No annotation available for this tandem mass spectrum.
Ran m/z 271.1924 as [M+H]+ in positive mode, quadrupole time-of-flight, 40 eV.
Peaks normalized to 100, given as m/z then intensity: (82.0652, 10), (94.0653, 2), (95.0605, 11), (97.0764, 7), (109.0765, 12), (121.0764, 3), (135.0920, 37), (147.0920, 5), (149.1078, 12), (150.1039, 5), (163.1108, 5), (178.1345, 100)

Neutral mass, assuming [M+H]+: 271.1924 - 1.0073 = 270.1851 Da.
At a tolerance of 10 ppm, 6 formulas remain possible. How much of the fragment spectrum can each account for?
C13H23FN4O -1.7 ppm, 97%
C16H22N4 +2.5 ppm, 98%
C13H26N4S -10.0 ppm, 95%
Tie-break: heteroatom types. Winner C16H22N4 (+2.5 ppm, RDBE 8); runner-up C13H23FN4O needs more element kinds.
Given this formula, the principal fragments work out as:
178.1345 C10H16N3+, loss of C6H7N
163.1108 C9H13N3+, loss of C7H10N
149.1078 C9H13N2+, loss of C7H10N2
147.0920 C9H11N2+, loss of C7H12N2
135.0920 C8H11N2+, loss of C8H12N2
109.0765 C6H9N2+, loss of C10H14N2
97.0764 C5H9N2+, loss of C11H14N2
95.0605 C5H7N2+, loss of C11H16N2
82.0652 C5H8N+, loss of C11H15N3
The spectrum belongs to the C16H22N4 compound Cc1cc(C2CCCN(CCc3ccccn3)C2)n[nH]1.
